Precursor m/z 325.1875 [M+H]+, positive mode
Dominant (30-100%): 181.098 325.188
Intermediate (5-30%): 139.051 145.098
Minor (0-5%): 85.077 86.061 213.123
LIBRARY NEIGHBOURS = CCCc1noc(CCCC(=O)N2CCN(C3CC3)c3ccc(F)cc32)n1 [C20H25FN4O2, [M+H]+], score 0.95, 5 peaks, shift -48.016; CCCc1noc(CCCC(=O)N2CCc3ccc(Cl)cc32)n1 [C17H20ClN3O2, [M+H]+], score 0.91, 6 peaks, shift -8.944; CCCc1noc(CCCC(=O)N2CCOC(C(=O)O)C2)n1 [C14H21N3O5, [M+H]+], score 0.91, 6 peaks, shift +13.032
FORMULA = C15H24N4O4
PRECURSOR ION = C15H25N4O4+
FRAGMENTS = 181.098 C9H13N2O2+; 145.098 C6H13N2O2+; 139.051 C6H7N2O2+
NAME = N-methyl-4-[4-(3-propyl-1,2,4-oxadiazol-5-yl)butanoyl]morpholine-2-carboxamide
SMILES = CNC(=O)C1CN(C(=O)CCCc2nc(CCC)no2)CCO1
INSTRUMENT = Bruker timsTOF Pro 2
COLLISION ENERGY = 20 eV
CCS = 171.6
